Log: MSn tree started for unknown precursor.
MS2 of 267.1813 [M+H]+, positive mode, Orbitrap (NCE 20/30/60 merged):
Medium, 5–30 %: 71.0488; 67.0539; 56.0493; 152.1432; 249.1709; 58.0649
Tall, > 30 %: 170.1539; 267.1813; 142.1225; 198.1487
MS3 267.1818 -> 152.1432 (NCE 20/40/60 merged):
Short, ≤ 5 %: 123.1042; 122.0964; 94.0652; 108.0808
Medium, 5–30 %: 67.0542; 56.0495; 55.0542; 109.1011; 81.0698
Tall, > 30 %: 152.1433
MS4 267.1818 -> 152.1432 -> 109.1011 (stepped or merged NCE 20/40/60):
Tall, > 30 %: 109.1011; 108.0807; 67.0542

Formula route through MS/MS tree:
C13H23N4O2+ -(C3H5N3O2)-> C10H18N+ -(C2H5N)-> C8H13+
FORMULA	C13H22N4O2
SMILES	CCCC1(CO)CCCN1C(=O)C(C)n1cncn1
